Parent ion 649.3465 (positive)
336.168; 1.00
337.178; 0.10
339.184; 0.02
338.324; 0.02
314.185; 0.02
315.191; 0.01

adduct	[2M+Na]+
formula	C18H23N3O2
precursor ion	C36H46N6NaO4+
fragments	336.168 C18H23N3NaO2+
instrument	Bruker timsTOF Pro 2
collision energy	20 eV
ccs	249.2
